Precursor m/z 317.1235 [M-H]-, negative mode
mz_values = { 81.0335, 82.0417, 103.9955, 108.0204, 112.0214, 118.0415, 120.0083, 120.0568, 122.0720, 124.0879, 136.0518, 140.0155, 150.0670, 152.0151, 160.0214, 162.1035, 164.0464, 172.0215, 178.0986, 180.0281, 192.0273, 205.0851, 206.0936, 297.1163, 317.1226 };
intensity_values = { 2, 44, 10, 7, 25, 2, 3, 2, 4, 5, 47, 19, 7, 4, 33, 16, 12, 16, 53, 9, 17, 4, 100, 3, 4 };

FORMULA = C13H17F3N4O2
SMILES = n1(C(C)C)nccc1NC(=O)C1CC(=O)N(CC(F)(F)F)C1
INSTRUMENT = Bruker timsTOF Pro 2
COLLISION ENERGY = 40 eV
CCS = 172.2
